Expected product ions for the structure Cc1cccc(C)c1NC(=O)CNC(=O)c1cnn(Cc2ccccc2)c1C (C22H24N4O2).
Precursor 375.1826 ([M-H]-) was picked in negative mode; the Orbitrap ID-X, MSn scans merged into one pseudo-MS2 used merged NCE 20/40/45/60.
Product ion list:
m/z          I(rel)       annotation
41.9979      6            CNO-
50.0034      25
51.0112      2
65.0142      6
77.0144      2            C4HN2-
80.0378      14           C4H4N2-
92.0378      7            C5H4N2-
106.0408     18           C5H4N3-
108.0326     60           C5H4N2O-
118.0410     4            C6H4N3-
119.0486     20           C6H5N3-
120.0814     100          C8H10N-
163.0379     30           C7H5N3O2-
171.0920     2            C11H11N2-
177.1019     3            C10H13N2O-
203.0814     5            C11H11N2O2-
254.0923     8            C14H12N3O2-
375.1813     44           C22H23N4O2-
